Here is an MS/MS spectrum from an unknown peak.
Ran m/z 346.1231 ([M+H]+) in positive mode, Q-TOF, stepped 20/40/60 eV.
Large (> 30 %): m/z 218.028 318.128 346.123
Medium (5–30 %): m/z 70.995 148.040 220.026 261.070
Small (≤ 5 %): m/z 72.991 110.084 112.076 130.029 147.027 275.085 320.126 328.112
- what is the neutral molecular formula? C17H19N3O3S
- State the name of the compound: 3-{4-[(2,2-dimethyl-3-oxopiperazin-1-yl)methyl]-1,3-thiazol-2-yl}benzoic acid
- Output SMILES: CC1(C)C(=O)NCCN1Cc1csc(-c2cccc(C(=O)O)c2)n1
